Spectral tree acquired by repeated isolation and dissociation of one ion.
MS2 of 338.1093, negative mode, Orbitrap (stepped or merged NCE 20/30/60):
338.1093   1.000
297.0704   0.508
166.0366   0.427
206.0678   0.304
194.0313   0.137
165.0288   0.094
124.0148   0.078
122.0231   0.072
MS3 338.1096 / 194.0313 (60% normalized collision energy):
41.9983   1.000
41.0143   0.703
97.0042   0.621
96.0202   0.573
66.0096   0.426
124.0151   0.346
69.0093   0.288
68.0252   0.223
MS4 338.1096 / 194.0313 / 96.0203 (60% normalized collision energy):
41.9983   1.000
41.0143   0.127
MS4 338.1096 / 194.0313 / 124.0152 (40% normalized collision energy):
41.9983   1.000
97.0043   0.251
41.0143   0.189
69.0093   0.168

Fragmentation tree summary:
C13H16N5O6-, minus C7H12O3 gives C6H4N5O3-
Which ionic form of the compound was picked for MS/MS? [M-H]-. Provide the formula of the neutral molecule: C13H17N5O6. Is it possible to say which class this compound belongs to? Nucleosides, nucleotides, and analogues / Purine nucleosides. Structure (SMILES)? C=CCn1c(=O)n(C2OC(CO)C(O)C2O)c2[nH]c(N)nc(=O)c21. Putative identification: 2-amino-9-[(2R,3R,4S,5R)-3,4-dihydroxy-5-(hydroxymethyl)oxolan-2-yl]-6-hydroxy-7-prop-2-enylpurin-8-one.
